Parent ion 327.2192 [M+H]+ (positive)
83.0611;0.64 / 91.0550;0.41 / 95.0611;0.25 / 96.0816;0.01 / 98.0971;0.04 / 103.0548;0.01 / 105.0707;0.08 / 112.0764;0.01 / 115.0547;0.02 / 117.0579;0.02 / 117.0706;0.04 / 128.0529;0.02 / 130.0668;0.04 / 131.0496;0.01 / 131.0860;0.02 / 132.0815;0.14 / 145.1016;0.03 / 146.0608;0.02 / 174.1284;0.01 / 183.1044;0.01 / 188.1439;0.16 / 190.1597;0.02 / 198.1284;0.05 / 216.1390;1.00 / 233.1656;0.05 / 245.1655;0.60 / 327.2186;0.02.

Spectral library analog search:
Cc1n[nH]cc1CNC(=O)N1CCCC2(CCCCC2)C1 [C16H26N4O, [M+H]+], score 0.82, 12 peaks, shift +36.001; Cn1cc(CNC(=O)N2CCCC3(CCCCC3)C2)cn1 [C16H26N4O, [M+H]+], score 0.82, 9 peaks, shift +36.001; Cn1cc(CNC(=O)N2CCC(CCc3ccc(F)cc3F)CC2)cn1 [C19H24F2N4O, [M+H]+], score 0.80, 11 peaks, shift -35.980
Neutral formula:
C19H26N4O
Fragment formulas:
245.1655 C15H21N2O+; 216.1390 C14H18NO+; 188.1439 C13H18N+; 132.0815 C9H10N+; 105.0707 C8H9+; 95.0611 C5H7N2+; 91.0550 C7H7+; 83.0611 C4H7N2+
Peaks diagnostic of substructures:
91.0550 = benzyl/tropylium
Functional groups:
urea, benzene ring, piperidine, pyrazole
Translate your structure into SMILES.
Cc1n[nH]cc1CNC(=O)N1CCC(C)(C)C(c2ccccc2)C1
What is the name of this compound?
4,4-dimethyl-N-[(3-methyl-1H-pyrazol-4-yl)methyl]-3-phenylpiperidine-1-carboxamide
Instrument:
Bruker timsTOF Pro 2
Collision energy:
20/40/60 eV combined
